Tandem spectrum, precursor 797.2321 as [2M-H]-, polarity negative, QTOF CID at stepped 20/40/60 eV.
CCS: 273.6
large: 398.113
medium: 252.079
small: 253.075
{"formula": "C21H16F3N3O2"}
